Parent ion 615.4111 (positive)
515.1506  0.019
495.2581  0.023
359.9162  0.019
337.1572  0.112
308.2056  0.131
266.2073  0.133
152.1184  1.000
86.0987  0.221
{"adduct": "[2M+H]+", "neutral_mass": "307.2008", "formula": "C15H25N5O2", "fragments": "152.1184 C8H14N3+", "smiles": "CCCCC(NC(N)=O)C(=O)N1CCCC(c2ccn[nH]2)C1", "name": "{1-oxo-1-[3-(1H-pyrazol-5-yl)piperidin-1-yl]hexan-2-yl}urea", "instrument": "Bruker timsTOF Pro 2", "collision_energy": "20/40/60 eV combined", "ccs": "236.5"}
